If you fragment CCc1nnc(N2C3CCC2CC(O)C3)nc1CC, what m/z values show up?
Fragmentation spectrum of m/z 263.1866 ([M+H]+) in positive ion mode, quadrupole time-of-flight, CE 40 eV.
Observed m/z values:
above 30% of base peak	153.114 [C7H13N4+] / 179.130 [C9H15N4+] / 219.161 [C12H19N4+] / 263.187 [C14H23N4O+]
5-30%	77.039 [C6H5+] / 91.055 [C7H7+] / 93.070 [C7H9+] / 165.114 [C8H13N4+] / 177.114 [C9H13N4+] / 245.177 [C14H21N4+]
below 5%	67.055 [C5H7+] / 80.037 / 109.077 / 138.103 [C7H12N3+] / 163.098 [C8H11N4+] / 191.130 [C10H15N4+]
